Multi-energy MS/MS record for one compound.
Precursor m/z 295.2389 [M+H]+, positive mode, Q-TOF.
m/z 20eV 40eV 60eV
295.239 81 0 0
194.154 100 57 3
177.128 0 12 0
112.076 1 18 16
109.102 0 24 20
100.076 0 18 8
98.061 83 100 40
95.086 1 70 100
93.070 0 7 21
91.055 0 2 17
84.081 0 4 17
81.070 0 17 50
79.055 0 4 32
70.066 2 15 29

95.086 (C7H11+) becomes the base peak at high energy, while 194.154 (C12H20NO+) holds that role at low energy.
Q: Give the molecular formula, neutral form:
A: C17H30N2O2
Q: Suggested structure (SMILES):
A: O=C(NC1CCOCC1)N1CCCC1CC1CCCCC1
Q: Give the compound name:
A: 2-(cyclohexylmethyl)-N-(oxan-4-yl)pyrrolidine-1-carboxamide
